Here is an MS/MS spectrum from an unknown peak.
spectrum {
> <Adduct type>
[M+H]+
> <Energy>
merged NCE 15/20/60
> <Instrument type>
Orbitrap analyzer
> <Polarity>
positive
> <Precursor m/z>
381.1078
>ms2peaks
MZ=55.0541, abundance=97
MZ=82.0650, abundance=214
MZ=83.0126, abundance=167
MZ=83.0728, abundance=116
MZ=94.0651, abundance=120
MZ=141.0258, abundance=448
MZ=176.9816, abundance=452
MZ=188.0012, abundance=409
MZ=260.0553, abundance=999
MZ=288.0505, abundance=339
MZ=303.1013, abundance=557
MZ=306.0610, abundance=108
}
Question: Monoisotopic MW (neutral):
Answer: 380.1006
Question: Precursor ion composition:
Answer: C18H19F2N2O3S+
Question: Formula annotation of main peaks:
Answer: 288.0505 C12H12F2NO3S+; 260.0553 C11H12F2NO2S+; 176.9816 C6H3F2O2S+
Question: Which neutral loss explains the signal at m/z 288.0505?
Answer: C6H7N
Question: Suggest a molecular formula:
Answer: C18H18F2N2O3S
Question: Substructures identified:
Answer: amide; sulfonamide; benzene ring; piperidine; aryl fluoride
Question: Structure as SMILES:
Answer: O=C(Nc1ccccc1)C1CCN(S(=O)(=O)c2cccc(F)c2F)CC1
Question: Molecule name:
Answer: 1-(2,3-difluorobenzenesulfonyl)-N-phenylpiperidine-4-carboxamide
